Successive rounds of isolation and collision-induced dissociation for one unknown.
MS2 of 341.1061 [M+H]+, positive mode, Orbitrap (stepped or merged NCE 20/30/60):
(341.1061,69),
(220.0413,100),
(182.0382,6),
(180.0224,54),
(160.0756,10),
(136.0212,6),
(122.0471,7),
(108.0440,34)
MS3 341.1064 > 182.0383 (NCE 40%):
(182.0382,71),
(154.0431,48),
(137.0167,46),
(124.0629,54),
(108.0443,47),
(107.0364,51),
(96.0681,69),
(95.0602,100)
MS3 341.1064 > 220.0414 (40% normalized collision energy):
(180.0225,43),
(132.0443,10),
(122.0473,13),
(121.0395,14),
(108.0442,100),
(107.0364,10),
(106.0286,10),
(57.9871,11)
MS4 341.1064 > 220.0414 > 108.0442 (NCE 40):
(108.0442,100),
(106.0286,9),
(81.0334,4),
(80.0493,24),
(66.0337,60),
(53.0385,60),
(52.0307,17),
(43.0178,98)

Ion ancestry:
C17H17N4O2S+ -(C8H9O)-> C9H8N4OS+
What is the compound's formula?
C17H16N4O2S
Output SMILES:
c1cc(C)c(C)cc1OCc1nn2c(-c3ccoc3C)nnc2s1
What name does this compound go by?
6-[(3,4-dimethylphenoxy)methyl]-3-(2-methylfuran-3-yl)-[1,2,4]triazolo[3,4-b][1,3,4]thiadiazole
